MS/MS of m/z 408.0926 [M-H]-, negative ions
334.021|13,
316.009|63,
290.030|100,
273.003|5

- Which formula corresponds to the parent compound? C18H24BrN3O3
- Connectivity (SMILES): CC(C)(C)OC(=O)N1C2CCC(C2)C1C(=O)Nc1ccc(Br)cc1N
- Instrument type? Orbitrap ID-X
- CE: NCE 30%
